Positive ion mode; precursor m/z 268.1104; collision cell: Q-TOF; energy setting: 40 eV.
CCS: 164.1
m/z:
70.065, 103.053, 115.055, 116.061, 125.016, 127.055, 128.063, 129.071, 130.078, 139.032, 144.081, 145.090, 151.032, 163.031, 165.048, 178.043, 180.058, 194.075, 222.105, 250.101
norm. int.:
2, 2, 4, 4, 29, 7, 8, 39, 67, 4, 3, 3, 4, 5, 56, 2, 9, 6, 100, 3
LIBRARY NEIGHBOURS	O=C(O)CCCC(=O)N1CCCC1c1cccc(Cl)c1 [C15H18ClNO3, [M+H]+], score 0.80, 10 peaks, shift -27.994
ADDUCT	[M+H]+
FORMULA	C14H18ClNO2
PRECURSOR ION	C14H19ClNO2+
FRAGMENTS	222.105 C13H17ClN+; 180.058 C10H11ClN+; 165.048 C10H10Cl+; 130.078 C10H10+; 129.071 C10H9+; 128.063 C10H8+; 127.055 C10H7+; 125.016 C7H6Cl+
DIAGNOSTIC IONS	125.016 = chlorobenzyl
SMILES	CC(C)(O)C(=O)N1CCC(c2ccc(Cl)cc2)C1
